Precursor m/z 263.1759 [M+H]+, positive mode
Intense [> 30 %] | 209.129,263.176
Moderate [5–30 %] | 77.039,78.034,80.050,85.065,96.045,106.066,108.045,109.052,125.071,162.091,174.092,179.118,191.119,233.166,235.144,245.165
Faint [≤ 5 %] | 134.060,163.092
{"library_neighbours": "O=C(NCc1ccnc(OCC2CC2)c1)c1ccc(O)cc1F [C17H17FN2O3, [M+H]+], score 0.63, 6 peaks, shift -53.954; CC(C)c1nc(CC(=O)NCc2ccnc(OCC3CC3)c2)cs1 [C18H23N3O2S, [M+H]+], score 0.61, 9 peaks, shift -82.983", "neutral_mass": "262.1681", "candidate_formulas": "C8H22N8S (-0.7 ppm), C15H22N2O2 (+1.9 ppm), C13H27O3P (-4.4 ppm), C14H27ClO2 (-5.1 ppm), C10H23ClN6 (+5.2 ppm); 7 CHNOPSFCl formulas within 10 ppm", "formula": "C15H22N2O2", "precursor_ion": "C15H23N2O2+", "fragments": "235.144 C13H19N2O2+; 209.129 C11H17N2O2+; 179.118 C10H15N2O+; 125.071 C6H9N2O+; 106.066 C7H8N+; 96.045 C5H6NO+; 85.065 C5H9O+; 80.050 C5H6N+", "groups": "secondary amine; pyridine", "smiles": "CC1OCCC1NCc1ccnc(OC2CCC2)c1", "instrument": "Bruker timsTOF Pro 2", "collision_energy": "stepped 20/40/60 eV", "ccs": "171.3"}
